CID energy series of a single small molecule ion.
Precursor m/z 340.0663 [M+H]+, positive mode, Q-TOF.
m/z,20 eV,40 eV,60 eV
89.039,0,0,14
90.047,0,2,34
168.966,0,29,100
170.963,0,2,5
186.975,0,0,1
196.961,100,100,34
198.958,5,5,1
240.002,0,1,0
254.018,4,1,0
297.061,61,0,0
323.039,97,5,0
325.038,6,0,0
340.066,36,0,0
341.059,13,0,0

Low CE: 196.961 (C8H6BrO+) most intense. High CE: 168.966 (C7H6Br+) most intense.
FRAGMENTS: 323.039 C14H16BrN2O2+; 297.061 C13H18BrN2O+; 196.961 C8H6BrO+; 168.966 C7H6Br+; 90.047 C7H6+; 89.039 C7H5+
FORMULA: C14H18BrN3O2
SMILES: Cc1cc(Br)cc(C(=O)N2CCCN(C(N)=O)CC2)c1
NAME: 4-(3-bromo-5-methylbenzoyl)-1,4-diazepane-1-carboxamide
